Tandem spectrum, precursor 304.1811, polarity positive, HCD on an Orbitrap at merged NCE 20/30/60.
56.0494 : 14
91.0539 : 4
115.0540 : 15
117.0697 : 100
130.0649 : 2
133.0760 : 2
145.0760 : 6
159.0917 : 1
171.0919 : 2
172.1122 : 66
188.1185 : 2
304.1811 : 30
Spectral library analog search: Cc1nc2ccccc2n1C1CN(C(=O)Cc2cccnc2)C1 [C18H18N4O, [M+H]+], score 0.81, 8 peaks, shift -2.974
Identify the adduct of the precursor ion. [M+H]+
Elemental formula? C20H21N3
MS2 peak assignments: 172.1122 C12H14N+, 145.0760 C9H9N2+, 117.0697 C9H9+, 115.0540 C9H7+, 91.0539 C7H7+, 56.0494 C3H6N+
Diagnostic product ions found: 91.0539 = benzyl/tropylium
List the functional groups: tertiary amine, benzene ring, imidazole
2D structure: Cc1nc2ccccc2n1C1CN(C2Cc3ccccc3C2)C1
